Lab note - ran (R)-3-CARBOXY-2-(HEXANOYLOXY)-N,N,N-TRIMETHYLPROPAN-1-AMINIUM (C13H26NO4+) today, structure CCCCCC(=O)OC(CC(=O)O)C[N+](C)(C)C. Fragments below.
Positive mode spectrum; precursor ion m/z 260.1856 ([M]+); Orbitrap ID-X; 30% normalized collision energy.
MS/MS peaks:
strong (>30%): 85.028
medium (5-30%): 60.081
weak (<5%): 71.085 99.080 144.102 201.112 260.186
